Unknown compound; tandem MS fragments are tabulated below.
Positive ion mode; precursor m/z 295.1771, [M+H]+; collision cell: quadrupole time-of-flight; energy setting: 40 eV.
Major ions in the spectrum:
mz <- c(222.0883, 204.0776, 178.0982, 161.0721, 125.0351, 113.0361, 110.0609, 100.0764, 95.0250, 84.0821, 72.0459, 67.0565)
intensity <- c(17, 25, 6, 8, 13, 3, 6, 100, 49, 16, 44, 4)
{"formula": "C14H22N4O3", "smiles": "c1cn(C2CCN(C(=O)N(CC)CC)CC2)nc1C(=O)O", "name": "1-[1-(diethylcarbamoyl)piperidin-4-yl]-1H-pyrazole-3-carboxylic acid"}
